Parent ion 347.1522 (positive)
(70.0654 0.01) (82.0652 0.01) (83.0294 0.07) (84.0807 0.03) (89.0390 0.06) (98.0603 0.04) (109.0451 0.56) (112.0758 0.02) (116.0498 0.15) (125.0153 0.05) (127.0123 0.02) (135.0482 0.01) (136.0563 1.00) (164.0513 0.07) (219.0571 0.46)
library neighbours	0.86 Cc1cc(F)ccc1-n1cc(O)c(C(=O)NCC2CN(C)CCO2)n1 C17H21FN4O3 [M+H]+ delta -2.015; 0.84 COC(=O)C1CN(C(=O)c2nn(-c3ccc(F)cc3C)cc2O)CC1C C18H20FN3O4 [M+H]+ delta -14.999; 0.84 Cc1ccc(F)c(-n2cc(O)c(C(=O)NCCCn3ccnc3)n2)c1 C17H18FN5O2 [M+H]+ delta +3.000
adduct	[M+H]+
candidate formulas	C17H19FN4O3 (+2.3 ppm), C12H28ClFN4S2 (+6.1 ppm), C10H24F2N6OS2 (+8.1 ppm); 69 CHNOPSFCl formulas within 10 ppm
formula	C17H19FN4O3
fragments	219.0571 C11H8FN2O2+, 109.0451 C7H6F+, 89.0390 C7H5+
smiles	Cc1ccc(F)c(-n2cc(O)c(C(=O)NC3CCC(=O)N(C)C3)n2)c1
instrument	Bruker timsTOF Pro 2
collision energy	60 eV
ccs	189.8
